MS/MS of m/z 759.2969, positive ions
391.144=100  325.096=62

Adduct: [2M+Na]+
Neutral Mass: 368.1536
Formula: C21H21FN2O3
Fragments: 325.096 C16H15FN2NaO3+
Rdbe: 12
Smiles: O=C1C2C3C=CC(C3)C2C(=O)N1CC(=O)N(Cc1ccc(F)cc1)C1CC1
Instrument: Bruker timsTOF Pro 2
Collision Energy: 40 eV
Ccs: 264.3
